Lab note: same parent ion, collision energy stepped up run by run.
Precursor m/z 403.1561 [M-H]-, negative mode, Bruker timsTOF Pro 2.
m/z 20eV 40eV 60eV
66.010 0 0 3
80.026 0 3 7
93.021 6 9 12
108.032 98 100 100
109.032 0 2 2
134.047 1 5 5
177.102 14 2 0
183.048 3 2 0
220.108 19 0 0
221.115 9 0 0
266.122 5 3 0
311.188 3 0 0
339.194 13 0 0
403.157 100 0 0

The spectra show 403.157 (C18H23N6O3S-) as the strongest signal at low energy, with 108.032 (C3H2N5-) taking its place at high energy.
Identify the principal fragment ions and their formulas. 108.032 C3H2N5-
MolecularFormula: C18H24N6O3S
What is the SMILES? CC(C)CC(NS(=O)(=O)c1ccc(C(C)C)cc1)c1nc(-c2nnc[nH]2)no1
